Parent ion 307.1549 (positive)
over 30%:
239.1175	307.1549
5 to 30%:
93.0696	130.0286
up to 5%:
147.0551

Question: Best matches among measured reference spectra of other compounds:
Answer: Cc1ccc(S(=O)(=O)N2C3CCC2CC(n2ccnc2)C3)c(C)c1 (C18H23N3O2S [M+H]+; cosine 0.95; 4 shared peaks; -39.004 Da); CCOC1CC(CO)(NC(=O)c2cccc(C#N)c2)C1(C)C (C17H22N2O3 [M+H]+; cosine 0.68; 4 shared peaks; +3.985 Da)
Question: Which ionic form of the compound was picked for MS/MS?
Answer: [M+H]+
Question: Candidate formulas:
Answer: C18H18N4O (-1.4 ppm), C17H22O5 (+2.9 ppm), C15H27FOS2 (-3.6 ppm); 13 CHNOPSFCl formulas within 5 ppm
Question: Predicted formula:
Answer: C18H18N4O
Question: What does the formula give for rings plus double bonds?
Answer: 12
Question: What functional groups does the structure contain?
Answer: amide, nitrile, benzene ring, piperidine, pyrrolidine, pyrazole
Question: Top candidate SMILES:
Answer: N#Cc1cccc(C(=O)N2C3CCC2CC(n2cccn2)C3)c1
Question: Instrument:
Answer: Orbitrap ID-X
Question: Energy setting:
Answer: NCE 20
